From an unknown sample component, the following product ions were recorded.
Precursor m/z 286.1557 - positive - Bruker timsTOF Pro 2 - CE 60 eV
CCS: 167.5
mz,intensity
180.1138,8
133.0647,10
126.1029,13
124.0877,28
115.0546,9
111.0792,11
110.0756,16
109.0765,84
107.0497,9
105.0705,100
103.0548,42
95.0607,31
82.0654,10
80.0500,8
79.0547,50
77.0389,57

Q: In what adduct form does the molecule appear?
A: [M+H]+
Q: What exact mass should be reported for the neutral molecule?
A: 285.1477
Q: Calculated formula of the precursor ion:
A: C16H20N3O2+
Q: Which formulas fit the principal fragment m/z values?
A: 109.0765 C6H9N2+; 105.0705 C8H9+; 103.0548 C8H7+; 79.0547 C6H7+; 77.0389 C6H5+
Q: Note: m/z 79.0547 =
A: C6H7+
Q: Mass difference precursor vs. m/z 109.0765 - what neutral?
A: C10H11NO2
Q: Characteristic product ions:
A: 77.0389 = phenyl
Q: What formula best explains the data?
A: C16H19N3O2
Q: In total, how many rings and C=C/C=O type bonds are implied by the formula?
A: 9
Q: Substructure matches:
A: amide; benzene ring; pyrazole
Q: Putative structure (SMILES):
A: Cc1nn(C)c(C)c1NC(=O)C1COc2ccccc2C1
